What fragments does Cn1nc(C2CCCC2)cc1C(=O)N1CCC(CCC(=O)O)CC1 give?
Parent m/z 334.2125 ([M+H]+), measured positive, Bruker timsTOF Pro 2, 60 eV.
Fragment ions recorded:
(177.1031 35.9) <C10H13N2O+>
(138.0917 13.3) <C8H12NO+>
(109.0396 100.0) <C5H5N2O+>
(95.0857 44.3) <C7H11+>
(81.0696 50.8) <C6H9+>
(79.0541 25.7) <C6H7+>
(77.0385 11.8) <C6H5+>
(67.0540 15.0) <C5H7+>
Collision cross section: 190.6
